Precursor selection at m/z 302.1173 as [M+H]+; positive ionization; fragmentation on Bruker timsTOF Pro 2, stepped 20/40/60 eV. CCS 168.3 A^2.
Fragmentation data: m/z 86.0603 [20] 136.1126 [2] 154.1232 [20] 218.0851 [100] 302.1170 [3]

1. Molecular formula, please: C12H19N3O4S
2. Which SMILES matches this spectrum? Cc1noc(C2CC(O)CN2S(=O)(=O)CCC2CC2)n1
